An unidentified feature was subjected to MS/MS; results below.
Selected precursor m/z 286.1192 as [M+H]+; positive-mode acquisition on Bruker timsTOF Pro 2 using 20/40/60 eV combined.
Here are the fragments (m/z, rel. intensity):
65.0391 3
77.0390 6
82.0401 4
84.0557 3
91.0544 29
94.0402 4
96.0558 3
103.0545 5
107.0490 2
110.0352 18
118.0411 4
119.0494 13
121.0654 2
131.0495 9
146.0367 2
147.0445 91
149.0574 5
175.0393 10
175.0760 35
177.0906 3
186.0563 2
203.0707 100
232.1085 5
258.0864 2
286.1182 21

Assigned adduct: [M+H]+. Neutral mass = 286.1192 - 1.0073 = 285.1119 Da.
29 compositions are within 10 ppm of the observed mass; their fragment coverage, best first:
C8H15N9OS -0.4 ppm, 100%
C15H15N3O3 +2.0 ppm, 100%
C10H16ClN7O +5.0 ppm, 100%
C9H16N7O2P +5.7 ppm, 100%
C8H12FN9O2 +7.5 ppm, 100%
Candidate C15H15N3O3 preferred (+2.0 ppm, RDBE 10); candidates such as C8H15N9OS achieve the same coverage only with more heteroatom kinds.
MS2 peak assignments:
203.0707 C12H11O3+, loss of C3H5N3
175.0760 C11H11O2+, loss of C4H5N3O
175.0393 C10H7O3+, loss of C5H9N3
147.0445 C9H7O2+, loss of C6H9N3O
119.0494 C8H7O+, loss of C7H9N3O2
110.0352 C4H4N3O+, loss of C11H12O2
91.0544 C7H7+, loss of C8H9N3O3; benzyl/tropylium
Substructure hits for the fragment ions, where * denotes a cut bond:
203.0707 *C(=O)C1=Cc2cc(OCC)ccc2OC1
175.0760 *C1=Cc2cc(OCC)ccc2OC1
175.0393 *Oc1ccc2c(c1)C=C(C(*)=O)CO2
147.0445 *Oc1ccc2c(c1)C=C(*)CO2
Hence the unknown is CCOc1ccc2c(c1)C=C(C(=O)Nc1cn[nH]c1)CO2, corresponding to C15H15N3O3.
